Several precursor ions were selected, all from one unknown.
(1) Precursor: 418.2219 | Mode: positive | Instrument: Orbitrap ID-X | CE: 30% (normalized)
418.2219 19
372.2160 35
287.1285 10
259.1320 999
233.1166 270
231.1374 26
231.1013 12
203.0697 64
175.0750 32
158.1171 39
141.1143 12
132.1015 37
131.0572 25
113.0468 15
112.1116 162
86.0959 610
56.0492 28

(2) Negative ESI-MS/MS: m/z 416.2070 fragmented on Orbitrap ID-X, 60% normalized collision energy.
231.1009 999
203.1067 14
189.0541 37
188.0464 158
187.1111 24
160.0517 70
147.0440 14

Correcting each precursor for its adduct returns 417.2146 from 418.2219 as [M+H]+, 417.2143 from 416.2070 as [M-H]-.
Q: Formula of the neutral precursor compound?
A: C23H31NO6
Q: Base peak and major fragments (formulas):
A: from the [M+H]+ precursor, 259.1320 C16H19O3+, 233.1166 C14H17O3+, 203.0697 C12H11O3+, 112.1116 C7H14N+, 86.0959 C5H12N+
Q: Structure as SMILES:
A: CCCCc1cc(=O)oc2c(C)c(OC(C)C(=O)NC(CC(C)C)C(=O)O)ccc12
Q: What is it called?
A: EiM07-16987
